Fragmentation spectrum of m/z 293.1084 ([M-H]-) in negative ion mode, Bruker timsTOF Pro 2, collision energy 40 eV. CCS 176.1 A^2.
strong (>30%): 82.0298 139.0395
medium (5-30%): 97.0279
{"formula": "C13H18N4O2S", "precursor_ion": "C13H17N4O2S-", "fragments": "139.0395 C5H5N3O2-, 82.0298 C4H4NO-", "smiles": "Cc1cc(NC(=O)NC(C)(C)c2nc(C)c(C)s2)no1", "name": "1-[2-(4,5-dimethyl-1,3-thiazol-2-yl)propan-2-yl]-3-(5-methyl-1,2-oxazol-3-yl)urea"}
